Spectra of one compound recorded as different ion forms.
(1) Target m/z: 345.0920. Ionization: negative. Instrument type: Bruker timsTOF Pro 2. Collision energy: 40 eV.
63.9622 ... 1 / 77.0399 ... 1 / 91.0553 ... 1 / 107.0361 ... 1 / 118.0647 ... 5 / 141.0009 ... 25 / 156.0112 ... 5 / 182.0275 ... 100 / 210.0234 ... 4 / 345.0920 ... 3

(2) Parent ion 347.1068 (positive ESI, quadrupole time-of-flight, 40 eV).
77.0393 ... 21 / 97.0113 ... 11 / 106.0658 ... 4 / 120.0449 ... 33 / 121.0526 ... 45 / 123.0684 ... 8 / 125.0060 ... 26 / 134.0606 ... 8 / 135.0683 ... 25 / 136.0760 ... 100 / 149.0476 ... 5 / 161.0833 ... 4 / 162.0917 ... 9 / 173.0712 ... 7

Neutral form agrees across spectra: 346.0993 from 345.0920 as [M-H]-; 346.0995 from 347.1068 as [M+H]+.
{"formula": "C17H18N2O4S", "fragments": "from the [M-H]- precursor, 210.0234 C9H8NO3S-; 182.0275 C8H8NO2S-; 156.0112 C6H6NO2S-; 141.0009 C6H5O2S-; 118.0647 C8H8N-", "smiles": "COc1ccccc1N1CCC(NS(=O)(=O)c2ccccc2)C1=O"}
